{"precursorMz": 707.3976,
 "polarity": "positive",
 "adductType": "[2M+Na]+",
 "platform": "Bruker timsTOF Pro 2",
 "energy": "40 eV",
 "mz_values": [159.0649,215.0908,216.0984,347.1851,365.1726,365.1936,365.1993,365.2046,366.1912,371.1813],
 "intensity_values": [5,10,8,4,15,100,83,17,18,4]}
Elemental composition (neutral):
C19H26N4O2
Parent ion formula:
C38H52N8NaO4+
Determine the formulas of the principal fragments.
347.1851 C19H24N4NaO+, 215.0908 C9H12N4NaO+
SMILES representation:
C1Cn2c(C)nnc2CN1C(=O)C(C)Oc1cc(C(C)C)ccc1C
